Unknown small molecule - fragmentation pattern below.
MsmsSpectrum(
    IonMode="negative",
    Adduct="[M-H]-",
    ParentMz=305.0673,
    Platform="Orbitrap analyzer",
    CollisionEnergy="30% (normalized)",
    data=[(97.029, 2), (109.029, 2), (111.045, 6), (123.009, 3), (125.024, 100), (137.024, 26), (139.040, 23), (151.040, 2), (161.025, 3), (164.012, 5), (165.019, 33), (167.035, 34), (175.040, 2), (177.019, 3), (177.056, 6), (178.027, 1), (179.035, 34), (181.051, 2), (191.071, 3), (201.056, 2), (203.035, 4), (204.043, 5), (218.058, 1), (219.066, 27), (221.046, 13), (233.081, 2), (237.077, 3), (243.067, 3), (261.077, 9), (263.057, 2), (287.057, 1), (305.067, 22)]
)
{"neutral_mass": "306.0740", "fragments": "179.035 C9H7O4-; 167.035 C8H7O4-; 125.024 C6H5O3-", "formula": "C15H14O7", "rdbe": "9", "name": "(+)-Gallocatechin", "smiles": "Oc1cc(O)c2c(c1)OC(c1cc(O)c(O)c(O)c1)C(O)C2"}
